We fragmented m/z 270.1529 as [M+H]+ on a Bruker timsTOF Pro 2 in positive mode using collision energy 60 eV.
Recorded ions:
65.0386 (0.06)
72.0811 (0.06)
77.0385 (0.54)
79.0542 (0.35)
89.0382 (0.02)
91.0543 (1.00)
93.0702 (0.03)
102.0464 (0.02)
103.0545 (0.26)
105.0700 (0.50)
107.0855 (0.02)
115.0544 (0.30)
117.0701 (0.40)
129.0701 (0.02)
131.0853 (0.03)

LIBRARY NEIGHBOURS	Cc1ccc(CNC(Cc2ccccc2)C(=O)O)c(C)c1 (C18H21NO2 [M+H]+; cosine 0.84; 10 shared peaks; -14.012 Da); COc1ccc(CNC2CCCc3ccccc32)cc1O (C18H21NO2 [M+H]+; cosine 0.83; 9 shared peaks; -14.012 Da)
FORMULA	C14H23NO2S
PRECURSOR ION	C14H24NO2S+
FRAGMENTS	131.0853 C10H11+; 117.0701 C9H9+; 115.0544 C9H7+; 79.0542 C6H7+; 77.0385 C6H5+; 72.0811 C4H10N+
RDBE	4
NAME	4-tert-butyl-N,N-diethylbenzene-1-sulfonamide
SMILES	CCN(CC)S(=O)(=O)c1ccc(C(C)(C)C)cc1
